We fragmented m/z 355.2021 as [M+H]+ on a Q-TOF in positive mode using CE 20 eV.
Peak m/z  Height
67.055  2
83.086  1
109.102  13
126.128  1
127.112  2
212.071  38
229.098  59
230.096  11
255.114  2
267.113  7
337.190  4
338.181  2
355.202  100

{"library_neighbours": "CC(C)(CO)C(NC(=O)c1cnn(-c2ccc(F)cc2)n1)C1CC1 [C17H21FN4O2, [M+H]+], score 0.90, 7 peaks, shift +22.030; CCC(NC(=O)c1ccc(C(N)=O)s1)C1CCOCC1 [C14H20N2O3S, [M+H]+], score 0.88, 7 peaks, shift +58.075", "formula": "C21H26N2O3", "rdbe": "10", "smiles": "CC(C)C1CC(NC(=O)c2cccc(OCc3cccnc3)c2)CCO1", "name": "N-[2-(propan-2-yl)oxan-4-yl]-3-[(pyridin-3-yl)methoxy]benzamide"}
